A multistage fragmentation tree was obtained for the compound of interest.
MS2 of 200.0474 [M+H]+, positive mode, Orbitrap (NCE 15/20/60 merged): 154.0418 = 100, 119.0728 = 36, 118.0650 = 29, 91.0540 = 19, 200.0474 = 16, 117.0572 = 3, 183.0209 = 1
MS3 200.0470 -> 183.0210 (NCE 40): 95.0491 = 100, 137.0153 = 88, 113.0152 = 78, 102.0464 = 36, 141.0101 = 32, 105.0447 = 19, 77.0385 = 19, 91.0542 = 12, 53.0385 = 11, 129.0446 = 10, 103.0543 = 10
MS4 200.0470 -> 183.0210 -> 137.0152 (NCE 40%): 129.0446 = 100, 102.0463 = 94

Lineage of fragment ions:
C9H11ClNO2+ -(H3N)-> C9H8ClO2+ -(CH2O2)-> C8H6Cl+
formula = C9H10ClNO2
smiles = Clc1ccccc1CC(N)C(=O)O
